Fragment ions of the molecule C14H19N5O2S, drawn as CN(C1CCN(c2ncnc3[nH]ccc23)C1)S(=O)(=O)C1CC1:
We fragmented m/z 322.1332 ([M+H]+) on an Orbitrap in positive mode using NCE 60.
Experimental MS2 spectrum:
strong (> 30 %): 147.066 [C7H7N4+] 148.074 [C7H8N4+]
medium (5–30 %): 70.065 [C4H8N+] 120.055 [C6H6N3+] 159.066 [C8H7N4+] 170.071 [C10H8N3+] 187.098 [C10H11N4+] 202.109 [C10H12N5+]
